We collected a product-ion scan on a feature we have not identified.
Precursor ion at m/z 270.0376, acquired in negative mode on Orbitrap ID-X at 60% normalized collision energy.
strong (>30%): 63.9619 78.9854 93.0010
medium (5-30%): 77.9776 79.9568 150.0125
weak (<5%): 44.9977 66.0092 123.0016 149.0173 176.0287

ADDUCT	[M-H]-
FORMULA	C10H13N3O2S2
SMILES	CC(CS(C)(=O)=O)Nc1ncnc2ccsc12
